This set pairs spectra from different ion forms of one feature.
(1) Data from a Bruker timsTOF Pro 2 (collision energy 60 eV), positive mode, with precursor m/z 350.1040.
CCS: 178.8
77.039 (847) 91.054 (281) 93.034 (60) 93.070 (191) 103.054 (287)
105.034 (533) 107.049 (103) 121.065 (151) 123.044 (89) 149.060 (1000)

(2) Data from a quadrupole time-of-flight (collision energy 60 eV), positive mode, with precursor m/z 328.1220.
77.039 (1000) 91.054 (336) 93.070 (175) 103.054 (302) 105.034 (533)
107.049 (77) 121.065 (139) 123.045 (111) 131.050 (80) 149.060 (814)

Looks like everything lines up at 327.1148 from 350.1040 as [M+Na]+; 327.1147 from 328.1220 as [M+H]+ neutral.
1. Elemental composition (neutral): C15H21NO5S
2. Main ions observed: from the [M+H]+ precursor, 149.060 C9H9O2+; 105.034 C7H5O+; 103.054 C8H7+; 91.054 C7H7+; 77.039 C6H5+
3. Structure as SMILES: CCN(CC)C(=O)CS(=O)(=O)Cc1cccc2c1OCCO2
4. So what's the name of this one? 2-[(2,3-dihydro-1,4-benzodioxin-5-yl)methanesulfonyl]-N,N-diethylacetamide
